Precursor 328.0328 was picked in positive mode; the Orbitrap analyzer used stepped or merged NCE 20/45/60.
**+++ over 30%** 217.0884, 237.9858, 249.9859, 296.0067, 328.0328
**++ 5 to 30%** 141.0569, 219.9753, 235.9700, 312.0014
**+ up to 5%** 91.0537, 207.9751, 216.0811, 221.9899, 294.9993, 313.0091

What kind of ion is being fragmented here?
[M+H]+
Based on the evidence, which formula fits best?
C17H14BrNO
Can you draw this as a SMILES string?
COc1nc2cc(Br)ccc2cc1Cc1ccccc1
Substance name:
3-benzyl-7-bromo-2-methoxyquinoline
